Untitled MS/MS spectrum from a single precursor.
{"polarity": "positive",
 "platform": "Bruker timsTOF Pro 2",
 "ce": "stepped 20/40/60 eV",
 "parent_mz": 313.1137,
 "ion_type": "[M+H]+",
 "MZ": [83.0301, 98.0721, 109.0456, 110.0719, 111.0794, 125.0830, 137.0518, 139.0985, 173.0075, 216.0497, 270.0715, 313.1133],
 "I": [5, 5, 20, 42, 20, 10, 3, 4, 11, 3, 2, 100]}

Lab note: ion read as [M+H]+, so M = 313.1137 - 1.0073 = 312.1064 Da.
With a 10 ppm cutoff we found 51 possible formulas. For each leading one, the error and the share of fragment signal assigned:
C11H11F3N8 +1.8 ppm, 100%
C13H17FN4O2S +2.6 ppm, 100%
C18H14F2N2O -3.2 ppm, 100%
While C13H17FN4O2S and C11H11F3N8 explain an equal share of the peaks, the assignment goes to C13H17FN4O2S (+2.6 ppm, RDBE 7).
Interpretation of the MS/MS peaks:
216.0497 C9H11FNO2S+, loss of C4H7N3
173.0075 C7H6FO2S+, loss of C6H12N4
109.0456 C7H6F+, loss of C6H12N4O2S; fluorobenzyl
98.0721 C4H8N3+, loss of C9H10FNO2S
Which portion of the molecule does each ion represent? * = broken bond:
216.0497 *CN(C)S(=O)(=O)c1cc(C)ccc1F
173.0075 *S(=O)(=O)c1cc(C)ccc1F
109.0456 *c1cc(C)ccc1F
98.0721 *c1nnc(C)n1C
We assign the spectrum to N-[(4,5-dimethyl-4H-1,2,4-triazol-3-yl)methyl]-2-fluoro-N,5-dimethylbenzene-1-sulfonamide, formula C13H17FN4O2S, SMILES Cc1ccc(F)c(S(=O)(=O)N(C)Cc2nnc(C)n2C)c1.
